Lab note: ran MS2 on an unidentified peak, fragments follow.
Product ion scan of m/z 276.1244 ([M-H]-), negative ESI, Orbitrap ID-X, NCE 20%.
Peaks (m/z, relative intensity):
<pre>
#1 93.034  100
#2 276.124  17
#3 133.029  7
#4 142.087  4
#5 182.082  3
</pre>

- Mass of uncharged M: 277.1314
- Composition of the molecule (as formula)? C15H19NO4
- Sum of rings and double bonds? 7
- Substructure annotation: carboxylic acid; amide; benzene ring; piperidine
- Give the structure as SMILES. CC1CCCN(C(=O)COc2ccccc2)C1C(=O)O
